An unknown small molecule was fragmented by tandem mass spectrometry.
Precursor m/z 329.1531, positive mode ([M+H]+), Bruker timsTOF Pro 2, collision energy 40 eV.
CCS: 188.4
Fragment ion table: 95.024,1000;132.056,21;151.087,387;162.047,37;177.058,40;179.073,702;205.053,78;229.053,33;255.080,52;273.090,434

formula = C16H17FN6O
smiles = CC(C)Cn1cc(C(=O)Nc2ccc(F)c(-c3nc[nH]n3)c2)cn1
